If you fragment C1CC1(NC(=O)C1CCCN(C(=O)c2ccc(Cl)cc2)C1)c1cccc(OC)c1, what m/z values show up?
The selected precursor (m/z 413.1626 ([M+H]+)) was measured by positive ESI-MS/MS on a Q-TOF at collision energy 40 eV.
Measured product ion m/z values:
111.000[4%] <C6H4Cl+>;138.995[100%] <C7H4ClO+>;147.081[3%] <C10H11O+>;164.108[10%] <C10H14NO+>;222.069[16%] <C12H13ClNO+>;250.064[3%] <C13H13ClNO2+>
Ion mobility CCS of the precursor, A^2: 197.5
